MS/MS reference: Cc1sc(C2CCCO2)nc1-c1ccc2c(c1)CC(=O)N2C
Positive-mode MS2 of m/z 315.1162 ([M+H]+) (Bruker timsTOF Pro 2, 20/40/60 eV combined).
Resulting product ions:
156.0813|0.057
161.0423|0.028
162.0491|0.026
173.0300|0.035 (C10H7NS+)
174.0375|0.047 (C10H8NS+)
185.0839|0.094
188.0535|0.092 (C11H10NS+)
189.0601|0.046 (C11H11NS+)
203.0402|0.074 (C11H9NOS+)
216.0488|0.057 (C12H10NOS+)
217.0568|0.169 (C12H11NOS+)
245.0751|0.084 (C13H13N2OS+)
258.0826|0.088 (C14H14N2OS+)
271.0908|0.033 (C15H15N2OS+)
282.0826|0.053 (C16H14N2OS+)
284.0988|0.064 (C16H16N2OS+)
285.1058|0.066 (C16H17N2OS+)
295.0910|0.043
297.1063|0.181 (C17H17N2OS+)
315.1181|1.000 (C17H19N2O2S+)
CCS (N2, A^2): 179.8
